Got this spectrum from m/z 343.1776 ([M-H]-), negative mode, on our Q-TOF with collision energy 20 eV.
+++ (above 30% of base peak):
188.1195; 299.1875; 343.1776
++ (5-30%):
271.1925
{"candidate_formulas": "C18H24N4O3 (+0.1 ppm), C18H32O2S2 (+1.5 ppm), C15H30F2O4S (+4.6 ppm), C16H23F3N4O (+7.2 ppm); 43 CHNOPSFCl formulas within 10 ppm", "formula": "C18H24N4O3", "neutral_losses": "CO2 (carbon dioxide) to 299.1875", "smiles": "C1CCCC1(NC(=O)c1cc(C(C)C)nc2c1c(C)nn2C)C(=O)O", "name": "1-[1,3-dimethyl-6-(propan-2-yl)-1H-pyrazolo[3,4-b]pyridine-4-amido]cyclopentane-1-carboxylic acid"}
